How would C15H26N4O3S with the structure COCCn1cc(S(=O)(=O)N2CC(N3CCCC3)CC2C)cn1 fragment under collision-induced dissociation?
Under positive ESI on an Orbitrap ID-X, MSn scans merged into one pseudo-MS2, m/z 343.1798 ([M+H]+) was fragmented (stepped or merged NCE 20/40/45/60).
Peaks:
56.0494  0.15 C3H6N+, 59.0490  0.12 C3H7O+, 69.0446  0.28 C3H5N2+, 84.0806  0.22 C5H10N+, 98.0961  0.10 C6H12N+, 111.0915  0.92 C6H11N2+, 112.0993  0.90 C6H12N2+, 138.1276  0.16 C9H16N+, 189.0329  0.25 C6H9N2O3S+, 207.0435  0.10, 301.1335  0.23 C12H21N4O3S+, 343.1800  1.00 C15H27N4O3S+
